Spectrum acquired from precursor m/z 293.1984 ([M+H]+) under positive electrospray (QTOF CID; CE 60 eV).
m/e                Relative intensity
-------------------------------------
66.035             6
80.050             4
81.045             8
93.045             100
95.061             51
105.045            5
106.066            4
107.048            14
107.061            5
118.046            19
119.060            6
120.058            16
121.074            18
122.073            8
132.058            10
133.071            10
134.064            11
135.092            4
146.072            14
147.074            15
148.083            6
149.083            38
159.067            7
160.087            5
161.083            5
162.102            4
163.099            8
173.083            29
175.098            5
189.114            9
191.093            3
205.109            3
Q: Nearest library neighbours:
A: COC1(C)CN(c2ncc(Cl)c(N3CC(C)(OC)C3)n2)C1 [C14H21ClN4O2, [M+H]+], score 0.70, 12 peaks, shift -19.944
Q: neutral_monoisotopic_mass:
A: 292.1899
Q: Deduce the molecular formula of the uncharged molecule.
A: C15H24N4O2
Q: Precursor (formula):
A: C15H25N4O2+
Q: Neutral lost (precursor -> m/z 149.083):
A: C8H16O2
Q: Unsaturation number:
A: 6
Q: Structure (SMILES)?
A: N1(c2ncnc(N3CC(C)(OC)C3)c2C)CC(C)(OC)C1
